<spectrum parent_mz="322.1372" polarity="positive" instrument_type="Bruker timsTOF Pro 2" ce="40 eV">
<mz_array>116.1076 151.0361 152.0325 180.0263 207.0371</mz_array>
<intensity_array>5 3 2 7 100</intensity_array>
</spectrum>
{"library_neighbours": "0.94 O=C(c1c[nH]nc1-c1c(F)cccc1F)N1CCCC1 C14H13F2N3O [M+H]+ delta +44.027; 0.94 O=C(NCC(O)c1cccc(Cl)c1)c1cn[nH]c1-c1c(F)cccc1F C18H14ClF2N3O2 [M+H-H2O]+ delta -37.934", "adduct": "[M+H]+", "candidate_formulas": "C18H21ClFNO (+1.1 ppm), C11H23N5O2S2 (+1.9 ppm), C16H17F2N3O2 (+3.2 ppm); 40 CHNOPSFCl formulas within 10 ppm", "formula": "C16H17F2N3O2", "fragments": "207.0371 C10H5F2N2O+, 116.1076 C6H14NO+", "groups": "amide, benzene ring, pyrazole, aryl fluoride", "smiles": "CC1COCCN(C(=O)c2c[nH]nc2-c2c(F)cccc2F)C1"}
